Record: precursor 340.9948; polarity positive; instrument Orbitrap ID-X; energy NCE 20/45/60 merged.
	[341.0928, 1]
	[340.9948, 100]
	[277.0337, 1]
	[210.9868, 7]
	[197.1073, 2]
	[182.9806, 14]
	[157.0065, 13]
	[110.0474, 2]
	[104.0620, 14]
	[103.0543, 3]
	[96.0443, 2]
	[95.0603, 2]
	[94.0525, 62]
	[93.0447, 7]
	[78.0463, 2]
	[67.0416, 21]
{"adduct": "[M+H]+", "formula": "C13H13BrN2O2S", "groups": "sulfonamide, benzene ring, pyridine, aryl bromide", "smiles": "Cc1cc(Br)c(S(=O)(=O)Nc2ccncc2)cc1C"}
